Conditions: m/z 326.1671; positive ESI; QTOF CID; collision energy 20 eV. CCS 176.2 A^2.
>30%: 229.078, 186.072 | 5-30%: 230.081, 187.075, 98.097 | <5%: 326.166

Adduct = [M+H]+
Formula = C19H20FN3O
Smiles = c1(C(NC(=O)N(CC=C)CC=C)c2ccc(F)cc2)ccccn1
Name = 1-[(4-fluorophenyl)(pyridin-2-yl)methyl]-3,3-bis(prop-2-en-1-yl)urea
